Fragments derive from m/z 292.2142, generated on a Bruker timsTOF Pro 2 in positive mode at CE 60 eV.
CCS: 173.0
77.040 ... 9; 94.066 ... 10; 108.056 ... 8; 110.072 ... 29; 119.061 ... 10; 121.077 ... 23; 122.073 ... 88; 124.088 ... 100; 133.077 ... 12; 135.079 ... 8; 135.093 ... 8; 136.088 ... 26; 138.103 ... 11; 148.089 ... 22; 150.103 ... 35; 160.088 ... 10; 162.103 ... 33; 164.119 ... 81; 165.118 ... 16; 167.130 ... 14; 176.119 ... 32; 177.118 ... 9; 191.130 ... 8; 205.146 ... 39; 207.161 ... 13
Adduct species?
[M+H]+
Possible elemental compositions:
C13H30N3O2P (-2.2 ppm), C14H30ClN3O (-2.8 ppm), C15H25N5O (+3.5 ppm); 7 CHNOPSFCl formulas within 10 ppm
Elemental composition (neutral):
C15H25N5O
In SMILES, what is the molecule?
CCC(=O)N1CCCC(c2cc(N3CCNCC3)[nH]n2)C1
